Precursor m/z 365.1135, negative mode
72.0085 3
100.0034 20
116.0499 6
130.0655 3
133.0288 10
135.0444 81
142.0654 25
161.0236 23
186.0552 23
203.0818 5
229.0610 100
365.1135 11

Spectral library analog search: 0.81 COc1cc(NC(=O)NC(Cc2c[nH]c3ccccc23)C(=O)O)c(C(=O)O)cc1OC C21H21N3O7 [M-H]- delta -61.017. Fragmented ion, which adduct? [M-H]-. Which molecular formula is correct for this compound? C20H18N2O5. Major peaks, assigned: 229.0610 C12H9N2O3-, 186.0552 C11H8NO2-, 161.0236 C9H5O3-, 142.0654 C10H8N-, 135.0444 C8H7O2-. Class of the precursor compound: Carboxylic acids and derivatives. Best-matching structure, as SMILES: O=C(C=Cc1ccc(O)c(O)c1)NC(Cc1c[nH]c2ccccc12)C(=O)O. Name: N-Caffeoyltryptophan. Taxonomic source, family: Rubiaceae. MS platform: Orbitrap ID-X. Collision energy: stepped or merged NCE 20/30/60.
